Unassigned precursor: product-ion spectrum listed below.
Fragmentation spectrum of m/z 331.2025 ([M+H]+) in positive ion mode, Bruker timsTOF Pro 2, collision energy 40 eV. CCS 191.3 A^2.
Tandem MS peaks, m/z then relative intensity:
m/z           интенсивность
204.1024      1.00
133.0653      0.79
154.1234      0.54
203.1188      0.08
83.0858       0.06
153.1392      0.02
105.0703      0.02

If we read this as [M+H]+, the neutral should be 331.2025 - 1.0073 = 330.1952 Da.
Candidate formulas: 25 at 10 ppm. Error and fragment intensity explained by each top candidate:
C12H26N8OS +0.6 ppm, 57%
C19H26N2O3 +2.7 ppm, 100%
C14H27ClN6O +5.3 ppm, 66%
Final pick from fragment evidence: C19H26N2O3, at +2.7 ppm, RDBE 8.
Subformula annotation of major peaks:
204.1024 C12H14NO2+, loss of C7H13NO
203.1188 C12H15N2O+, loss of C7H12O2
154.1234 C9H16NO+, loss of C10H11NO2
133.0653 C9H9O+, loss of C10H18N2O2
83.0858 C6H11+, loss of C13H16N2O3
Answer: C19H26N2O3, O=C(Cc1ccc2c(c1)CCO2)NCCNC(=O)CC1CCCC1
